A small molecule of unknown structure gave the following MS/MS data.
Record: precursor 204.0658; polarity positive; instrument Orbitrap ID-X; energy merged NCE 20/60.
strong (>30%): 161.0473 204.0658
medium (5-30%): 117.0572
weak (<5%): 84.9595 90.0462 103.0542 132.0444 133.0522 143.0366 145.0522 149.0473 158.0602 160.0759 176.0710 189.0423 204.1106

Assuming [M+H]+, what neutral mass results? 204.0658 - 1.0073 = 203.0585 Da.
Mass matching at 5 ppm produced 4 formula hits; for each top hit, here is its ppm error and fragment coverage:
C11H9NO3 +1.4 ppm, 99%
C9H11F2NS +2.4 ppm, 29%
C8H10FNO4 -4.2 ppm, 2%
Assigning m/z 161.0473 as C9H7NO2+ works for C11H9NO3; the same peak has no subformula in C9H11F2NS.
Given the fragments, C11H9NO3 is the most plausible formula (+1.4 ppm; RDBE 8).
Here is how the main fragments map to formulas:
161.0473 C9H7NO2+, loss of C2H3O
158.0602 C10H8NO+, loss of formic acid (or H2O + CO) (CH2O2)
117.0572 C8H7N+, loss of C3H3O3
Fragment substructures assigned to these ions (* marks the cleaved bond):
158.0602 *c1ccnc2ccc(OC)cc12
Class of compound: Quinoline carboxylic acids
Occurrence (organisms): Abutilon theophrasti
Best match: Quininic acid (C11H9NO3), SMILES COc1ccc2nccc(C(=O)O)c2c1
